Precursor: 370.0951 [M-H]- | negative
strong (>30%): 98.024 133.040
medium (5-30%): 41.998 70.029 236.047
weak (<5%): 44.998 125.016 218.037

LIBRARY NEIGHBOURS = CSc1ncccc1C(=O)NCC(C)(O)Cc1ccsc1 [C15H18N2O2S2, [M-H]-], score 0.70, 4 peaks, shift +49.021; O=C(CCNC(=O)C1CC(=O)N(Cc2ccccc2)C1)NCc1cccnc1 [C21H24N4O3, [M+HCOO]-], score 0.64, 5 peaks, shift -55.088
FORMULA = C19H18ClN3O3
CLASS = Organoheterocyclic compounds / Benzisoxazoles
NAME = N-(1,2-BENZOXAZOL-3-YL)-N'-[2-(4-CHLOROPHENYL)ETHYL]BUTANEDIAMIDE
SMILES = O=C(CCC(=O)Nc1noc2ccccc12)NCCc1ccc(Cl)cc1
INSTRUMENT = Orbitrap ID-X, MSn scans merged into one pseudo-MS2
COLLISION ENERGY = merged NCE 15/20/40/60
